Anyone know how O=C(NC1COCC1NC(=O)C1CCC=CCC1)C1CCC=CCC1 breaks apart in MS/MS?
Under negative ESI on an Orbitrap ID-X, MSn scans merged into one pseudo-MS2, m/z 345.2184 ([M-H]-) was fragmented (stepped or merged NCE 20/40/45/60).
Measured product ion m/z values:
#m/e|height|assignment
345.2177|100|C20H29N2O3-
223.1452|53|C12H19N2O2-
214.0985|4|
164.1081|5|C10H14NO-
157.0771|5|
127.0513|43|C5H7N2O2-
41.9982|10|CNO-
